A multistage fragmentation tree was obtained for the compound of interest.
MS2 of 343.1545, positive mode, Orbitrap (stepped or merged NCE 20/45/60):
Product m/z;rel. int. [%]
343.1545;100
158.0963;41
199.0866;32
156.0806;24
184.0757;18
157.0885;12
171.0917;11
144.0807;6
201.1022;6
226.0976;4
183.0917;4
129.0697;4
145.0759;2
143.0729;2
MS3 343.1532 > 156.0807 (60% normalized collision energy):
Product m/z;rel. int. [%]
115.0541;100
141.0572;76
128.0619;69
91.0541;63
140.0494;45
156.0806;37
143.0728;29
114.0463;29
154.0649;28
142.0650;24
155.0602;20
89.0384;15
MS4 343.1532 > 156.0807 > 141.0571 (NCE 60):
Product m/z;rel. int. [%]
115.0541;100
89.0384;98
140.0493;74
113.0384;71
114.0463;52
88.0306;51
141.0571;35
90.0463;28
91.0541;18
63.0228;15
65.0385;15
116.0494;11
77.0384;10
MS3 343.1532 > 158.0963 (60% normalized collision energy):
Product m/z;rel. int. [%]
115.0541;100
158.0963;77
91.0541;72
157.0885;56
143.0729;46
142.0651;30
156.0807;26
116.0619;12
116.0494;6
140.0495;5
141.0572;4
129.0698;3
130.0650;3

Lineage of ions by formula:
C21H19N4O+ -(C10H9N3O)-> C11H10N+ -(CH3)-> C10H7N+
C21H19N4O+ -(C10H7N3O)-> C11H12N+
Adduct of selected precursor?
[M+H]+
Formula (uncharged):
C21H18N4O
Structure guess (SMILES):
Cc1ccc2nc(C)c(C(=O)NN=Cc3c[nH]c4ccccc34)cc2c1
